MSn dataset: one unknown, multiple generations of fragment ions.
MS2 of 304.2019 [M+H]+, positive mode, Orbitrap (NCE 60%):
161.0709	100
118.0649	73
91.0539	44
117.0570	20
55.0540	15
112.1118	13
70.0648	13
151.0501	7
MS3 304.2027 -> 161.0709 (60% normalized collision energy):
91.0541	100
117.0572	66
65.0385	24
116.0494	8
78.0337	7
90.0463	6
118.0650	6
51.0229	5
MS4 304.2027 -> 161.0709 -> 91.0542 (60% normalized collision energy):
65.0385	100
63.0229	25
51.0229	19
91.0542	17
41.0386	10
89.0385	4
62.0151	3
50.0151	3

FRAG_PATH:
C17H26N3O2+ -(C8H17NO)-> C9H9N2O+ -(C2H2N2O)-> C7H7+
formula	C17H25N3O2
smiles	n1c(NC(=O)N2CCC(OC)C(C)(C)C2)cccc1C1CC1
